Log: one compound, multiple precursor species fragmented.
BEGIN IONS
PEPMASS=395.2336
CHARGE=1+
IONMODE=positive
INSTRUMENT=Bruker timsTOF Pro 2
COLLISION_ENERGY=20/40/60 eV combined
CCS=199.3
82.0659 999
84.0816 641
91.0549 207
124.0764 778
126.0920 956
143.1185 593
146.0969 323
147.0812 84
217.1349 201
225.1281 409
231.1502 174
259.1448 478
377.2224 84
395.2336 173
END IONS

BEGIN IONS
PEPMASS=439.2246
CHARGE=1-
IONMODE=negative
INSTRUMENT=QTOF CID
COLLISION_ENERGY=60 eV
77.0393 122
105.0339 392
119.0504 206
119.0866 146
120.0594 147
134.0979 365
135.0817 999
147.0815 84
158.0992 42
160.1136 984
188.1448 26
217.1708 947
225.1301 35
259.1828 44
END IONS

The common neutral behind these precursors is 394.2263 from 395.2336 as [M+H]+; 394.2264 from 439.2246 as [M+HCOO]-.
Elemental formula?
C24H30N2O3
Main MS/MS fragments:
from the [M+H]+ precursor, 143.1185 C7H15N2O+, 126.0920 C7H12NO+, 124.0764 C7H10NO+, 84.0816 C5H10N+, 82.0659 C5H8N+
Inferred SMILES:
CC(=O)N1CCC(NC(=O)C(Oc2cccc(C(C)C)c2)c2ccccc2)CC1
Name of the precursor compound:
N-(1-acetylpiperidin-4-yl)-2-phenyl-2-[3-(propan-2-yl)phenoxy]acetamide
